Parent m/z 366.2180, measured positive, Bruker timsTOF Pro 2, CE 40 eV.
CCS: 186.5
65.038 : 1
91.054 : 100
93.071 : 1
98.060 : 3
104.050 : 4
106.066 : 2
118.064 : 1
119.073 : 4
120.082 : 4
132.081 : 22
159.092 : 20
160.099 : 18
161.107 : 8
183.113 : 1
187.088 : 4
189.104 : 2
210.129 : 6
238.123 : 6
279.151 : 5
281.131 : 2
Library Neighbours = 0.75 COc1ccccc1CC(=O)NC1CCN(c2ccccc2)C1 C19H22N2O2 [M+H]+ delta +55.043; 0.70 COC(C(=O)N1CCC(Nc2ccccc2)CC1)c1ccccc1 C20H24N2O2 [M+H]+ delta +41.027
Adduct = [M+H]+
Formula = C22H27N3O2
Fragments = 161.107 C10H13N2+, 160.099 C10H12N2+, 159.092 C10H11N2+, 132.081 C9H10N+, 91.054 C7H7+
Diagnostic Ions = 91.054 = benzyl/tropylium
Rdbe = 11
Smiles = CC(C)N(Cc1ccccc1)C(=O)C(=O)N1CCN(c2ccccc2)CC1
